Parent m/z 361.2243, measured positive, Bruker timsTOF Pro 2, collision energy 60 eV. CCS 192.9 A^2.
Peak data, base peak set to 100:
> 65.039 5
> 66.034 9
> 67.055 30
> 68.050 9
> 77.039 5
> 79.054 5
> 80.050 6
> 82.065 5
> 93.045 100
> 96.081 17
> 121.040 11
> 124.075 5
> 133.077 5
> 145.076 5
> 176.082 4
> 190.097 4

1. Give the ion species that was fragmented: [M+H]+
2. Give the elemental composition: C19H28N4O3
3. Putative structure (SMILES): Cc1cnc(C(=O)N2CC(C)(C)OC3(CN(CC4(O)CCC4)C3)C2)cn1
